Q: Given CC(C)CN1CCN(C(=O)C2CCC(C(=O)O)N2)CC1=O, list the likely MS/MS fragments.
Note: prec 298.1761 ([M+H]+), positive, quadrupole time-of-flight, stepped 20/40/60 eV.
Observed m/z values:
68.050 42 C4H6N+
72.044 5 C3H6NO+
86.097 5 C5H12N+
96.044 3 C5H6NO+
100.112 4 C6H14N+
101.071 4 C4H9N2O+
114.055 100 C5H8NO2+
128.108 5 C7H14NO+
129.066 3 C5H9N2O2+
129.139 5 C7H17N2+
139.086 2 C7H11N2O+
157.134 84 C8H17N2O+
181.099 3 C9H13N2O2+
185.128 2 C9H17N2O2+
224.175 4 C12H22N3O+
252.171 88 C13H22N3O2+
298.176 43 C14H24N3O4+
Collision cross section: 173.6
